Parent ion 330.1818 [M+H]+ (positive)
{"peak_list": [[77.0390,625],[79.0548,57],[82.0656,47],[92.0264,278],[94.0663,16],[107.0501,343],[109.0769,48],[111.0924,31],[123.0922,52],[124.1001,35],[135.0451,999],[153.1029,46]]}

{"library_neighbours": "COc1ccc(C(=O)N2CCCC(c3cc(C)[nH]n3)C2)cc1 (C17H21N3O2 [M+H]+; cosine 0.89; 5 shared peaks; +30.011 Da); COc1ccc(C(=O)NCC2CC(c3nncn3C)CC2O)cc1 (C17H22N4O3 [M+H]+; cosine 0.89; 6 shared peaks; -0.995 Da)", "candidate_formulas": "C18H23N3O3 (+1.8 ppm), C14H27F3NO2P (+4.2 ppm), C13H24ClN7O (+4.4 ppm), C11H20FN9O2 (+6.5 ppm), C13H29F2N3S2 (-7.8 ppm); 36 CHNOPSFCl formulas within 10 ppm", "formula": "C18H23N3O3", "fragments": "135.0451 C8H7O2+, 107.0501 C7H7O+, 77.0390 C6H5+", "diagnostic_ions": "135.0451 = methylenedioxybenzyl or methoxybenzoyl; 77.0390 = phenyl", "smiles": "n1c(C)c(C2COCCN2C(=O)c2ccc(OC)cc2)c(C)n1C", "instrument": "Bruker timsTOF Pro 2", "collision_energy": "60 eV", "ccs": "182.4"}
